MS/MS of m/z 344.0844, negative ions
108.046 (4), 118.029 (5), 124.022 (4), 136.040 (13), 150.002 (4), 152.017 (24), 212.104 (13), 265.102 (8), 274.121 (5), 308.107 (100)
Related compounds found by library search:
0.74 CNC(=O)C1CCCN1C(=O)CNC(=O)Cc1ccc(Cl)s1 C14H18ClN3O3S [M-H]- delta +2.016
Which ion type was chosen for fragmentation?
[M-H]-
Give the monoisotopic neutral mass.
345.0914
Formula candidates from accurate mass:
C14H20ClN3O3S (+0.8 ppm), C12H16F5N3OS (-5.1 ppm), C14H23Cl2F2NS (+5.9 ppm); 85 CHNOPSFCl formulas within 10 ppm
Top-ranked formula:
C14H20ClN3O3S
Which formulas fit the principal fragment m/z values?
308.107 C14H18N3O3S-, 265.102 C13H17N2O2S-, 212.104 C9H14N3O3-, 152.017 C7H6NOS-, 150.002 C7H4NOS-, 124.022 C6H6NS-, 108.046 C6H6NO-
Q: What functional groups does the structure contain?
amide; tertiary amine; morpholine; thiophene; aryl chloride
Structure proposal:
O=C(CNC(=O)Cc1ccc(Cl)s1)NCCN1CCOCC1
MS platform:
Bruker timsTOF Pro 2
CE:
20/40/60 eV combined
Collision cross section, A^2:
190.2
